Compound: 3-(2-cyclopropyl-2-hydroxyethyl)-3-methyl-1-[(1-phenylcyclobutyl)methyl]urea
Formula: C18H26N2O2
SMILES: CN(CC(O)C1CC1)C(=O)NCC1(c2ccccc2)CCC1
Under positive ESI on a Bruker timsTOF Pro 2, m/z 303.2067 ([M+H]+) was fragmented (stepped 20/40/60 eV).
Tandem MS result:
tall (30-100%) at m/z 98.0968 [C6H12N+], 285.1966 [C18H25N2O+], 91.0545 [C7H7+].
medium (5-30%) at m/z 68.0495 [C4H6N+], 116.1069 [C6H14NO+], 83.0730 [C5H9N+], 82.0652 [C5H8N+].
short (0-5%) at m/z 141.1029 [C7H13N2O+], 67.0539 [C5H7+], 303.2057 [C18H27N2O2+], 96.0810 [C6H10N+].
